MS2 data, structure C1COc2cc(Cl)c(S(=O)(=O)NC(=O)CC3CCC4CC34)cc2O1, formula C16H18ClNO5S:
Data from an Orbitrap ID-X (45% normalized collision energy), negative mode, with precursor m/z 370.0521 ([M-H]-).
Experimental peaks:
LARGE: 156.969. MEDIUM: 138.092 [C8H12NO-] 154.990 [C7H4ClO2-] 166.027 185.001 247.979 [C8H7ClNO4S-] 326.025 [C14H13ClNO4S-]. SMALL: 94.006 122.001 137.996 352.041 [C16H15ClNO4S-] 370.051 [C16H17ClNO5S-].
